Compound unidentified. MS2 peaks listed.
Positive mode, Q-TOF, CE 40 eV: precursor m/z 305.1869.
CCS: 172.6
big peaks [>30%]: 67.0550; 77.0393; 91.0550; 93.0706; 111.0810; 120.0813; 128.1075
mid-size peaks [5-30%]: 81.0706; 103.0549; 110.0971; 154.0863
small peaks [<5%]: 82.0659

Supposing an [M+H]+ ion, M works out to 305.1869 - 1.0073 = 304.1796 Da.
Within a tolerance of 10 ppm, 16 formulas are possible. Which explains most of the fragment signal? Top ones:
C10H24N8OS +0.8 ppm, 98%
C17H24N2O3 +3.1 ppm, 98%
C11H25N6O2P +6.5 ppm, 98%
C10H21FN8O2 +8.1 ppm, 98%
Fragment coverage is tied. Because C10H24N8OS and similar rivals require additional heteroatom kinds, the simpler C17H24N2O3 is chosen (+3.1 ppm; RDBE 7).
Reading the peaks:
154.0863 C8H12NO2+, loss of C9H13NO
128.1075 C7H14NO+, loss of C10H11NO2
120.0813 C8H10N+, loss of C9H15NO3
111.0810 C7H11O+, loss of C10H14N2O2
93.0706 C7H9+, loss of C10H16N2O3
91.0550 C7H7+, loss of C10H18N2O3; benzyl/tropylium
81.0706 C6H9+, loss of C11H16N2O3
77.0393 C6H5+, loss of C11H20N2O3; phenyl
67.0550 C5H7+, loss of C12H18N2O3
Structural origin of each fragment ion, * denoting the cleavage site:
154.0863 *C(=O)N1C2CCC1C(CO)C2
128.1075 *N1C2CCC1C(CO)C2
120.0813 *NCC(*)c1ccccc1
111.0810 *C1CCC(*)C(CO)C1
Note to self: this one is COC(CNC(=O)N1C2CCC1C(CO)C2)c1ccccc1, C17H24N2O3.
